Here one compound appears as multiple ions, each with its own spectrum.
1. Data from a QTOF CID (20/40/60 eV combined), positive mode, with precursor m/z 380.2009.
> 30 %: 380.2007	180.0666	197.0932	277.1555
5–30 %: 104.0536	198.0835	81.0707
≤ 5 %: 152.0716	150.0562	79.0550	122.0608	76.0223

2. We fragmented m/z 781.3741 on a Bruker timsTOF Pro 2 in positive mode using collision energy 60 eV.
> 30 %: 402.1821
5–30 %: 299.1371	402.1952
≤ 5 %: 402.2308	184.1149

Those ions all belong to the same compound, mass 379.1936 from 380.2009 as [M+H]+, 379.1924 from 781.3741 as [2M+Na]+.
formula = C19H29N3O3S
fragments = from the [M+H]+ precursor, 277.1555 C15H21N2O3+; 198.0835 C9H14N2OS+; 197.0932 C9H13N2O3+; 180.0666 C9H10NO3+; 104.0536 C4H10NS+
smiles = C1CC(c2nc(C(=O)NCC3(N4CCSCC4)CCCC3)co2)CCO1
